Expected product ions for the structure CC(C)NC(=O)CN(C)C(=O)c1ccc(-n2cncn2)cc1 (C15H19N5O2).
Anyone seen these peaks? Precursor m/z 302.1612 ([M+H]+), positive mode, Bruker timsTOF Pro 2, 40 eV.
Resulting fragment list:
90.0347(31) 117.0454(58) 145.0401(999) 145.0641(642) 172.0515(140) 174.0662(27) 190.0618(30) 201.0780(25) 202.0850(41) 215.0930(206)
216.0769(27) 217.1090(39) 260.1150(72) 302.1621(86)
CCS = 188.4
